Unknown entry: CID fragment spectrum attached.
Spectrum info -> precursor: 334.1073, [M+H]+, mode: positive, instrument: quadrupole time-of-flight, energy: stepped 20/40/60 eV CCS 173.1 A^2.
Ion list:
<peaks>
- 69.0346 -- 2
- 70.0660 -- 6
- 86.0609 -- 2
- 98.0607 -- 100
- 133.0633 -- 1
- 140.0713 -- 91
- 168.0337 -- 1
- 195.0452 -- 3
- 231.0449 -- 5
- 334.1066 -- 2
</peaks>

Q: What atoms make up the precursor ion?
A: C15H17ClN5O2+
Q: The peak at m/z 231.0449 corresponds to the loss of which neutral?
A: C4H9NO2
Q: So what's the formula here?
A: C15H16ClN5O2
Q: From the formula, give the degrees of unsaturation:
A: 10
Q: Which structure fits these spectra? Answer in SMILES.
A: O=C(CCN1CCCC1=O)Nc1cc(Cl)ccc1-n1cncn1
